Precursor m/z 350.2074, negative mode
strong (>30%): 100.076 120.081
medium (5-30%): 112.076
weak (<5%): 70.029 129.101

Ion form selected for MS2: [M+HCOO]-. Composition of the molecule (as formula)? C17H27N3O2. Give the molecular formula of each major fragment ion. 129.101 C6H13N2O-, 120.081 C8H10N-, 112.076 C6H10NO-, 100.076 C5H10NO-. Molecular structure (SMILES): Cc1cc(C)cc(NCCC(=O)NCCC(=O)NC(C)C)c1. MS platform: Bruker timsTOF Pro 2. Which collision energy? 60 eV. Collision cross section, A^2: 190.9.
